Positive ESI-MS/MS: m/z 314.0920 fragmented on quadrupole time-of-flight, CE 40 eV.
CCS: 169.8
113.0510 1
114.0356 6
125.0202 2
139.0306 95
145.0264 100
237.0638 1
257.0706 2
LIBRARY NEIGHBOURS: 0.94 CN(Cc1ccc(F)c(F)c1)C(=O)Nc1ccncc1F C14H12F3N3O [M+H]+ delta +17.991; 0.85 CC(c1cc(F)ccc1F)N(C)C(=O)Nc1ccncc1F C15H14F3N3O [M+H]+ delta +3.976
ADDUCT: [M+H]+
FORMULA: C14H11F4N3O
PRECURSOR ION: C14H12F4N3O+
GROUPS: urea, benzene ring, pyridine, aryl fluoride
SMILES: CN(Cc1cc(F)c(F)c(F)c1)C(=O)Nc1ccncc1F
